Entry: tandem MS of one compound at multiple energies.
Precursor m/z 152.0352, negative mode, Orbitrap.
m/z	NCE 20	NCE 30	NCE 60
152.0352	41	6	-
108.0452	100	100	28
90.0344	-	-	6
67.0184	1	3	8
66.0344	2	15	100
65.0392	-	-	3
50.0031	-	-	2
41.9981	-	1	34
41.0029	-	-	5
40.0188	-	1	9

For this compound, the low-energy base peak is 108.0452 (C6H6NO-) and the high-energy base peak is 66.0344 (C4H4N-).
1. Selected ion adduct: [M-H]-
2. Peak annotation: 108.0452 C6H6NO-, 66.0344 C4H4N-, 41.9981 CNO-
3. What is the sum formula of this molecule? C7H7NO3
4. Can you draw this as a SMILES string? Cc1ccc(C(=O)O)c(=O)[nH]1
5. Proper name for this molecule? 2-Hydroxy-6-methylnicotinic acid
